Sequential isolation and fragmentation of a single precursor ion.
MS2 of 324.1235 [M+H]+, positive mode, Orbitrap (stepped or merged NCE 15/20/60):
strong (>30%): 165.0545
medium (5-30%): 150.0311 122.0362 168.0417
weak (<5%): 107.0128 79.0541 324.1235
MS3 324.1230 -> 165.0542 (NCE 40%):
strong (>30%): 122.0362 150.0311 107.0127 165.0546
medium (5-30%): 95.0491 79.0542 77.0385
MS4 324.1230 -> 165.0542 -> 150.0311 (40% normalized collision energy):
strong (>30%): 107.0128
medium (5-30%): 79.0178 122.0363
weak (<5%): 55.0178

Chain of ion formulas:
C19H18NO4+ -(C10H9NO)-> C9H9O3+ -(CH3)-> C8H6O3+
{"formula": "C19H17NO4", "smiles": "COc1cccc(OC)c1C(=O)Oc1cccc2ccc(C)nc12", "name": "GNF-Pf-1456"}
